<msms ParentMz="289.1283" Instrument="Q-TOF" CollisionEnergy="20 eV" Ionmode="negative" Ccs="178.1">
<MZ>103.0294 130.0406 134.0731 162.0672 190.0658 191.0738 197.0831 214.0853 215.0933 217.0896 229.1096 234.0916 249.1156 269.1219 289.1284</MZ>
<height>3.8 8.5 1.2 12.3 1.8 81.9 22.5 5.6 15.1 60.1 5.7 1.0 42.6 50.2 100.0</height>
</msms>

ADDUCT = [M-H]-
FORMULA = C12H17F3N4O
GROUPS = methoxy, tertiary amine, pyrrolidine, trifluoromethyl
SMILES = COC1CC(c2nc(C3CC3)n[nH]2)N(CC(F)(F)F)C1
